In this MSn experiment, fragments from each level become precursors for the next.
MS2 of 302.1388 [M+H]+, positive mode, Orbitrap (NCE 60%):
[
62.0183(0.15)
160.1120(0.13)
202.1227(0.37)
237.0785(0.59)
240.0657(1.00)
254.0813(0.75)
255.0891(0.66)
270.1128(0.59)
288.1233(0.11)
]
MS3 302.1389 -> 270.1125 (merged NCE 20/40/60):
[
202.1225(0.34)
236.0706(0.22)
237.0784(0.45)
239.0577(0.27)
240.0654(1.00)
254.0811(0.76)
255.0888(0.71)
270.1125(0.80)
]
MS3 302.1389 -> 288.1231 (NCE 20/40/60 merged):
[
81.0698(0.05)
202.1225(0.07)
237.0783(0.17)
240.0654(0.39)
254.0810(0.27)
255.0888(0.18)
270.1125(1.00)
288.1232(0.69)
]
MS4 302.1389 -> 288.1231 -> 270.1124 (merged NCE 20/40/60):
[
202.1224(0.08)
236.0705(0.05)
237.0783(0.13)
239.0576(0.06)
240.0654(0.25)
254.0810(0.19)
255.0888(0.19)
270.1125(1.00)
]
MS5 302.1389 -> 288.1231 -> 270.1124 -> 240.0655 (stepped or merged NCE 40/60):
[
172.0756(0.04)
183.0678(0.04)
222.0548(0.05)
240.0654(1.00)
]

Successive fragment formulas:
C17H20NO4+ -(CH4O)-> C16H16NO3+
C17H20NO4+ -(CH2)-> C16H18NO4+ -(H2O)-> C16H16NO3+ -(C2H6)-> C14H10NO3+
Candidate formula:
C17H19NO4
Deduced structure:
COC(=O)c1c(O)cc(C(C)(C)C)n(-c2ccccc2)c1=O
